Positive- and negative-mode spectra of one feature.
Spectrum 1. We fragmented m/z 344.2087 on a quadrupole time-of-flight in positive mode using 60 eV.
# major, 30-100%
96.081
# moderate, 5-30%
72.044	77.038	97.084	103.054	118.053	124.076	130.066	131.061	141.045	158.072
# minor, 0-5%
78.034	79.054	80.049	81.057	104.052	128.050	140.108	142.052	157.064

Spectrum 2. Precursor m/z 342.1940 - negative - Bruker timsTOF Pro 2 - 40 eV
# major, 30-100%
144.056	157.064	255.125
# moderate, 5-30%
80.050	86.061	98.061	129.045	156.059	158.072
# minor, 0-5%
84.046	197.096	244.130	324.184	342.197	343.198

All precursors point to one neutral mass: 343.2014 from 344.2087 as [M+H]+; 343.2013 from 342.1940 as [M-H]-.
Question: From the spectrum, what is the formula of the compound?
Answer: C18H25N5O2
Question: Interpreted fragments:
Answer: from the [M-H]- precursor, 255.125 C14H15N4O-, 158.072 C9H8N3-, 144.056 C8H6N3-, 129.045 C8H5N2-, 98.061 C5H8NO-
Question: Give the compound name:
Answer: 2-(3-hydroxy-1-{[3-(pyridin-3-yl)-1H-pyrazol-4-yl]methyl}piperidin-3-yl)-N,N-dimethylacetamide
Question: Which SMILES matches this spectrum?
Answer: C1CN(Cc2c[nH]nc2-c2cccnc2)CC(O)(CC(=O)N(C)C)C1
